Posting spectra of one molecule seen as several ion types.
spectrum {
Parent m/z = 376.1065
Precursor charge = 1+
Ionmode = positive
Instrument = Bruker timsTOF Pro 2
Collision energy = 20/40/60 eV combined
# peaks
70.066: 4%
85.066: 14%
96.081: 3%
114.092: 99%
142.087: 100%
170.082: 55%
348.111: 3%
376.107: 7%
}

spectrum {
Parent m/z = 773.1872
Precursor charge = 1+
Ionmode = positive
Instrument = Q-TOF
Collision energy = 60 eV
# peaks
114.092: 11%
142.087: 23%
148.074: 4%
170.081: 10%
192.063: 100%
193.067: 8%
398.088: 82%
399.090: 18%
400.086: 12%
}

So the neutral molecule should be 375.0992 from 376.1065 as [M+H]+; 375.0990 from 773.1872 as [2M+Na]+.
{"formula": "C18H18ClN3O4", "fragments": "from the [M+H]+ precursor, 142.087 C7H12NO2+; 114.092 C6H12NO+; 96.081 C6H10N+; 85.066 C5H9O+; 70.066 C4H8N+", "smiles": "Cc1cc(Cl)cc2cc(-c3noc(CN4CCCCC(O)C4=O)n3)oc12"}
